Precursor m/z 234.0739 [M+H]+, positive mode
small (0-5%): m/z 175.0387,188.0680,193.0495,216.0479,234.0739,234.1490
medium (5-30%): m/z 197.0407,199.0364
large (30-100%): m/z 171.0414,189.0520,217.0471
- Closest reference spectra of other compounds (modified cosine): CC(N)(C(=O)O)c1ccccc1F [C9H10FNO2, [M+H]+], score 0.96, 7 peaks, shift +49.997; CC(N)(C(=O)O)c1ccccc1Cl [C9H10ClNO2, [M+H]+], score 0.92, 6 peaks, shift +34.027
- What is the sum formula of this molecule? C10H10F3NO2
- Precursor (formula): C10H11F3NO2+
- Hydrogen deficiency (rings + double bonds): 5
- Report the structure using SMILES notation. CC(N)(C(=O)O)c1cccc(C(F)(F)F)c1
- Instrument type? Orbitrap ID-X
- Which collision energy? NCE 20
